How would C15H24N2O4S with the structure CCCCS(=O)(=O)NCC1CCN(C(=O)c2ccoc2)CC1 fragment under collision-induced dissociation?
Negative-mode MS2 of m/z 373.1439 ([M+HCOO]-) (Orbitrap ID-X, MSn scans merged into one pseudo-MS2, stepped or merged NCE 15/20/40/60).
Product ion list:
Major (over 30%) at m/z 136.044	327.138.
Moderate (5 to 30%) at m/z 61.970	63.962	64.970	67.019	78.973	79.981	91.981	271.075.
Minor (up to 5%) at m/z 44.998	178.087	193.037	253.065	283.120.
